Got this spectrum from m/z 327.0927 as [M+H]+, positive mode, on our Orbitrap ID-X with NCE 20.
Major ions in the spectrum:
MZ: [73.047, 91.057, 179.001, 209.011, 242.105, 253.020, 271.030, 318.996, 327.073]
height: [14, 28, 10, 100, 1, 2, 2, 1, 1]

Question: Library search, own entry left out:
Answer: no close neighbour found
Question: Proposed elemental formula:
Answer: C14H19ClN2O3Si
Question: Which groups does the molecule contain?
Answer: carboxylic acid, pyridine, aryl chloride
Question: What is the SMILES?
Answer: OC(=O)c1cnc2c(ccn2COCC[Si](C)(C)C)c1Cl
